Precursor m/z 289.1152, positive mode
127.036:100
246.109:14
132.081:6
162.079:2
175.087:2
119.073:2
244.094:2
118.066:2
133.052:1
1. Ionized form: [M+H]+
2. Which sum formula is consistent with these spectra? C16H14F2N2O
3. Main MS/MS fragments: 246.109 C15H14F2N+, 132.081 C9H10N+, 127.036 C7H5F2+
4. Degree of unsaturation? 10
5. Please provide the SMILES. O=C1NCCc2ccc(NCc3c(F)cccc3F)cc21
6. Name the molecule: 7-{[(2,6-difluorophenyl)methyl]amino}-1,2,3,4-tetrahydroisoquinolin-1-one
7. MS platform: Bruker timsTOF Pro 2
8. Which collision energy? 40 eV
9. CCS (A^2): 161.9
